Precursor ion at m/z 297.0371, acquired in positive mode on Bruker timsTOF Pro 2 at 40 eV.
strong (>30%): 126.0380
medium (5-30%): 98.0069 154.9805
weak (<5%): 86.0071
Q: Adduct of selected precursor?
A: [M+H]+
Q: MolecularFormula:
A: C12H12N2O3S2
Q: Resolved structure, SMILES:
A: CC(C)(NC(=O)c1ccc(C(=O)O)s1)c1nccs1
